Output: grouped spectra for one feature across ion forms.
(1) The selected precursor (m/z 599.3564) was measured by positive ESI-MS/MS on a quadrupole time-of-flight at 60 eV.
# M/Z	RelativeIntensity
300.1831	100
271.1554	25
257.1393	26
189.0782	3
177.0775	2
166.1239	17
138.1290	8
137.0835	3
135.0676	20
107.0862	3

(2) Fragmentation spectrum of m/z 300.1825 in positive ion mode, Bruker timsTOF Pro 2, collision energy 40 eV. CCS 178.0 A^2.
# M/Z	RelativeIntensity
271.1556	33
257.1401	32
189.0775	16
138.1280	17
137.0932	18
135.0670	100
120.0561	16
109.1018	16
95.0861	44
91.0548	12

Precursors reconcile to 299.1746 from 599.3564 as [2M+H]+; 299.1752 from 300.1825 as [M+H]+.
Which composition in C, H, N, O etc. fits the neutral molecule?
C16H21N5O
Identify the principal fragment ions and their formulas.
from the [M+H]+ precursor, 271.1556 C15H19N4O+, 257.1401 C14H17N4O+, 138.1280 C9H16N+, 135.0670 C6H7N4+, 95.0861 C7H11+
Suggested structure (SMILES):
n1c(-c2ncc(C)cn2)noc1C1CNCC12CCCCC2
